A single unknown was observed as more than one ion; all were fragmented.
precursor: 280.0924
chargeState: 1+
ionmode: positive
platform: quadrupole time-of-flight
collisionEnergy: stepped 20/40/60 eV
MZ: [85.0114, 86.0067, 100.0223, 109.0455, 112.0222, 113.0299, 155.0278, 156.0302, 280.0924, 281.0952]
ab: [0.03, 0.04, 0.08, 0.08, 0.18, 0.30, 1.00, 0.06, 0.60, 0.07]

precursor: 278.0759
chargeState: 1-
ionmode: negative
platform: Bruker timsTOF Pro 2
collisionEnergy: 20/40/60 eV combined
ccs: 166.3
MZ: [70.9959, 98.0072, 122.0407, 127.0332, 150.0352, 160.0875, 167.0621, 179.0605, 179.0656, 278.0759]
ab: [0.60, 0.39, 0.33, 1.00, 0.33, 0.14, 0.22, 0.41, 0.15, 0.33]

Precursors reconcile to 279.0851 from 280.0924 as [M+H]+, 279.0832 from 278.0759 as [M-H]-.
{"formula": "C13H14FN3OS", "fragments": "from the [M-H]- precursor, 167.0621 C8H8FN2O-; 127.0332 C5H7N2S-; 122.0407 C7H5FN-; 98.0072 C4H4NS-", "smiles": "c1cc(CNC(=O)NCc2scnc2C)ccc1F"}
